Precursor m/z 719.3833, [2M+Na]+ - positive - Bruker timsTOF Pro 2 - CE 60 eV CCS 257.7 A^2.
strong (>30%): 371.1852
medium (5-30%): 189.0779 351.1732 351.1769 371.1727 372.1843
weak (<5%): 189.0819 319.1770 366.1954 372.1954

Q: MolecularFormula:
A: C18H25FN4O2
Q: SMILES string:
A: CN(CC1CC(F)CN1Cc1ccnn1C)C(=O)CCc1ccoc1
